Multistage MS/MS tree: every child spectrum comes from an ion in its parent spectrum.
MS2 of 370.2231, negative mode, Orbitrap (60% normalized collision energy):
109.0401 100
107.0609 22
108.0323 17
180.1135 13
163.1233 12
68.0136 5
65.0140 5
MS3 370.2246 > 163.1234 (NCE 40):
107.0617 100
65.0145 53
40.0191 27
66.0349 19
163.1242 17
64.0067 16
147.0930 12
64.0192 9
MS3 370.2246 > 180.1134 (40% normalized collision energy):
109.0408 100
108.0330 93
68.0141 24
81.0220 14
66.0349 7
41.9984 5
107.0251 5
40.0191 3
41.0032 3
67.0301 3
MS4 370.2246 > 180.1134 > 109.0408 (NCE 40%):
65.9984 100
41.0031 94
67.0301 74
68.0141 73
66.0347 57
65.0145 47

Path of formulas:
C20H28N5O2- -(C10H13N3O2)-> C10H15N2-
C20H28N5O2- -(C11H14N2O)-> C9H14N3O- -(C4H9N)-> C5H5N2O-
Which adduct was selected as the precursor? [M-H]-. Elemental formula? C20H29N5O2. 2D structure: CCC(C)n1ncc(C(=O)Nc2ccnc(OCCN(C)C)c2)c1C1CC1.
